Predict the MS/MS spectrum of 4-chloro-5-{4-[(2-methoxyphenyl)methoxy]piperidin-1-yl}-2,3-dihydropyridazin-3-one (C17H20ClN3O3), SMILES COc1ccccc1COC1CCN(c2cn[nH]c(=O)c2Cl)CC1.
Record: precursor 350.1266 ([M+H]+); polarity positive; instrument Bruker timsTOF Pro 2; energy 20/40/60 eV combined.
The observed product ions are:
#m/e	rel_int	assignment
91.0545	66	C7H7+
93.0703	10	C7H9+
121.0651	98	C8H9O+
158.0120	25	C5H5ClN3O+
184.0275	5	C7H7ClN3O+
212.0592	12	C9H11ClN3O+
228.0541	18	C9H11ClN3O2+
350.1267	100	C17H21ClN3O3+
